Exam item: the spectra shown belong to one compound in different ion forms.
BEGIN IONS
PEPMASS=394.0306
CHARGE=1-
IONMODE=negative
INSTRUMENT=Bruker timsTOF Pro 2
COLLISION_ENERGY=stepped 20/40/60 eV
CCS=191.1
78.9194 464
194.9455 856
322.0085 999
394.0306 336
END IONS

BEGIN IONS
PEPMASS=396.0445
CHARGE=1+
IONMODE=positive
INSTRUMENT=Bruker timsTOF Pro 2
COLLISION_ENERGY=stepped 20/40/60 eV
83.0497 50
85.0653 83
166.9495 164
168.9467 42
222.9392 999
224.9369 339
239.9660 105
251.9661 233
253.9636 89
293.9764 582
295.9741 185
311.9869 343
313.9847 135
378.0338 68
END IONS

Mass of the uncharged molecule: 395.0379 from 394.0306 as [M-H]-; 395.0372 from 396.0445 as [M+H]+.
Anyone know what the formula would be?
C17H18BrNO5
Fragment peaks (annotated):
from the [M+H]+ precursor, 311.9869 C12H11BrNO4+; 293.9764 C12H9BrNO3+; 251.9661 C10H7BrNO2+; 222.9392 C9H4BrO2+; 166.9495 C7H4Br+
Structure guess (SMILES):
O=C(O)CCN(C(=O)c1cc2cccc(Br)c2o1)C1CCOCC1
Compound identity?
3-[1-(7-bromo-1-benzofuran-2-yl)-N-(oxan-4-yl)formamido]propanoic acid
